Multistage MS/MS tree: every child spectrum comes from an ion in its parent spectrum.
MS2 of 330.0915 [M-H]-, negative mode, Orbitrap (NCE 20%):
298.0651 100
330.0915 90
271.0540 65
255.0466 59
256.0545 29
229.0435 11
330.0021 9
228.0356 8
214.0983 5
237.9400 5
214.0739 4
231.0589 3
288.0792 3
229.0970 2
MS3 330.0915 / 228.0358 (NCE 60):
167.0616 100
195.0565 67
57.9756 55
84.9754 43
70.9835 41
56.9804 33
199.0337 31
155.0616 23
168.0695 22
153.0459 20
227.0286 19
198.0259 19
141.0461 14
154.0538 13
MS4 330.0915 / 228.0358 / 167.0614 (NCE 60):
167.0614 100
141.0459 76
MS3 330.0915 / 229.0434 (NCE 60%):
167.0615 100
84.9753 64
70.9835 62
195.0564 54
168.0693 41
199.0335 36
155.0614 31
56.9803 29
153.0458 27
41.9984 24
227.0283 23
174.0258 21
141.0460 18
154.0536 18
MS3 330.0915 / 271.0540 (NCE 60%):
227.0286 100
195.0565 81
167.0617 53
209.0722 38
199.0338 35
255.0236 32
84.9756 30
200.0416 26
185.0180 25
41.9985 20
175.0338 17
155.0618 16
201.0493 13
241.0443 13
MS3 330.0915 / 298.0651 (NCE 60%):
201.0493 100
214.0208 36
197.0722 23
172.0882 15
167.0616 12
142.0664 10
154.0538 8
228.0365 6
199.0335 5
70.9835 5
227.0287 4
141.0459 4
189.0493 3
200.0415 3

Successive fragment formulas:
C16H16N3O3S-, minus C4H8NO2 gives C12H8N2OS-
C16H16N3O3S-, minus C4H7NO2 gives C12H9N2OS-
C16H16N3O3S-, minus C2H5NO gives C14H11N2O2S-
C16H16N3O3S-, minus CH4O gives C15H12N3O2S-
- Formula: C16H17N3O3S
- Predicted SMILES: COc1cccc2c1N(C(=O)c1csc(NC(C)=O)n1)CCC2
